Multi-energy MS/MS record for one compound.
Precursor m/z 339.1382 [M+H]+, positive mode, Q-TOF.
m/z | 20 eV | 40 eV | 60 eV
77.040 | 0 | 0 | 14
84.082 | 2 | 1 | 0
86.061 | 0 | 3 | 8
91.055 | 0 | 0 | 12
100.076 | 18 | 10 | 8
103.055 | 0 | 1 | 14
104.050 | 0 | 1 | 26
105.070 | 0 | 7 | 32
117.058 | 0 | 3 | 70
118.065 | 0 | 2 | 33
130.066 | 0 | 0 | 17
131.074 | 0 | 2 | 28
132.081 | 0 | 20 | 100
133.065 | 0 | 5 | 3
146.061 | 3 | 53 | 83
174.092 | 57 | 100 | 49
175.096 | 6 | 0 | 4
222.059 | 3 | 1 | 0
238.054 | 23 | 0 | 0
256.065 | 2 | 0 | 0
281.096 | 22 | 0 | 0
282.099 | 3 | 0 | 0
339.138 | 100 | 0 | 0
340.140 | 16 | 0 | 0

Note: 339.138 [C16H23N2O4S+] is the top peak at low CE, replaced by 132.081 [C9H10N+] once the energy is high.
- Peak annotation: 281.096 C13H17N2O3S+; 238.054 C11H12NO3S+; 174.092 C11H12NO+; 146.061 C9H8NO+; 132.081 C9H10N+; 131.074 C9H9N+; 130.066 C9H8N+; 117.058 C8H7N+
- Formula: C16H22N2O4S
- Title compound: 1-(7-{[(3R)-3-methylmorpholin-4-yl]sulfonyl}-1,2,3,4-tetrahydroquinolin-1-yl)ethan-1-one
- Structural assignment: CC(=O)N1CCCc2ccc(S(=O)(=O)N3CCOCC3C)cc21
